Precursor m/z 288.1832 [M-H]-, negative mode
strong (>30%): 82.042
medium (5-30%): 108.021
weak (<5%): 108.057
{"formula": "C15H23N5O", "smiles": "Cc1nn(C)c(C)c1C(C)C(=O)Nc1ccnn1C(C)C", "instrument": "Bruker timsTOF Pro 2", "collision_energy": "60 eV", "ccs": "174.3"}
